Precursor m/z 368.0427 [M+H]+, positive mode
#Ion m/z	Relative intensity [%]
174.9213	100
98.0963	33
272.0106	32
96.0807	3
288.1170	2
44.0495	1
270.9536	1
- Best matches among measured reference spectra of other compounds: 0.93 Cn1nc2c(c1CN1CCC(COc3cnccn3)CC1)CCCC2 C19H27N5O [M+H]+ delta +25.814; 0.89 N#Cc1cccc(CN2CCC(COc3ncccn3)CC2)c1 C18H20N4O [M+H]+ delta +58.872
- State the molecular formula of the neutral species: C15H18BrN3OS
- Determine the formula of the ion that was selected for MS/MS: C15H19BrN3OS+
- Annotation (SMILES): Brc1ccc(CN2CCCC(COc3ncccn3)C2)s1
- MS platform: Orbitrap ID-X
- Collision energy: NCE 30
